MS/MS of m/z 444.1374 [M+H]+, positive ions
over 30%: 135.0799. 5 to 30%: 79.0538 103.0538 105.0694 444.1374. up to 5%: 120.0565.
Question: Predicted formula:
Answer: C25H21N3O3S
Question: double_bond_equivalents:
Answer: 17
Question: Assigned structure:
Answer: COc1ccc(CCn2c(-c3cccs3)nc3c(c(=O)c4ccccc4n3C)c2=O)cc1
Question: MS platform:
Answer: Orbitrap ID-X
Question: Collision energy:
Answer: NCE 20/30/60 merged
